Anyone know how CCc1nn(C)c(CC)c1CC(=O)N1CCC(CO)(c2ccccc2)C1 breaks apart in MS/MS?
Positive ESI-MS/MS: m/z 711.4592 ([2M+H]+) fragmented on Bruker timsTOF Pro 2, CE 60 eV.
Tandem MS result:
- 356.2335 / 100 = C21H30N3O2+
- 178.1242 / 22 = C11H16NO+
- 160.1113 / 7 = C11H14N+
- 151.1235 / 29 = C9H15N2+
